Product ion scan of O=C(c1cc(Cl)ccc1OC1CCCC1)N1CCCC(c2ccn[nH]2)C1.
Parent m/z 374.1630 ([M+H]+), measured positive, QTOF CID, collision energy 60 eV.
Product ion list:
picco 154.9897 int. 1000
picco 152.1186 int. 486
picco 126.9947 int. 331
picco 99.0000 int. 328
picco 123.0921 int. 289
picco 83.0609 int. 202
picco 135.0920 int. 167
picco 81.0453 int. 161
picco 70.0657 int. 125
picco 150.1031 int. 94
picco 72.9846 int. 50
picco 142.0778 int. 44
picco 205.0420 int. 36
picco 170.0726 int. 29
picco 141.0706 int. 26
picco 169.0651 int. 24
CCS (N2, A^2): 188.9
